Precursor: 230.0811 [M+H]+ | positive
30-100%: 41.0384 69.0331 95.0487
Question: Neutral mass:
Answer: 229.0739
Question: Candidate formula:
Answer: C13H11NO3
Question: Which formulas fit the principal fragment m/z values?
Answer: 41.0384 C3H5+
Question: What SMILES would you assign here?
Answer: O=C(O)c1c(-c2ccccc2)noc1C1CC1
Question: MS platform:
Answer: Orbitrap ID-X
Question: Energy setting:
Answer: NCE 60%
